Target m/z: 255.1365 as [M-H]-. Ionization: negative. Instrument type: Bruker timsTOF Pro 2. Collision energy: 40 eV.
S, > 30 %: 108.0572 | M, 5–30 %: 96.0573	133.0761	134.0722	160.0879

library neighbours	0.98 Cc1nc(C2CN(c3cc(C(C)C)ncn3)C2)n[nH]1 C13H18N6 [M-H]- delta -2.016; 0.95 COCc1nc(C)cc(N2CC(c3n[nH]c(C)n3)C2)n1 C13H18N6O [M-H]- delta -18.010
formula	C13H16N6
rdbe	9
groups	pyrimidine
smiles	Cc1nc(C2CN(c3cc(C4CC4)ncn3)C2)n[nH]1
